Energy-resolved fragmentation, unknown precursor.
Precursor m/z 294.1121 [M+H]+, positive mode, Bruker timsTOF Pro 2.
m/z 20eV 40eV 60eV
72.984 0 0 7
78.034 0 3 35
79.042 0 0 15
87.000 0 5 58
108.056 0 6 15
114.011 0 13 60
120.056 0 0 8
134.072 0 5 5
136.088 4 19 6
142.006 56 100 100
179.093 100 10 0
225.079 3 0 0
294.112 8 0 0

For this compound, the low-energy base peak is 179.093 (C8H11N4O+) and the high-energy base peak is 142.006 (C6H5ClNO+).
{"fragments": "179.093 C8H11N4O+, 142.006 C6H5ClNO+, 136.088 C7H10N3+, 114.011 C5H5ClN+, 108.056 C5H6N3+, 79.042 C5H5N+, 78.034 C5H4N+", "formula": "C13H16ClN5O", "smiles": "Cn1cc(Cl)cc1C(=O)N1CCCCC1c1nc[nH]n1"}
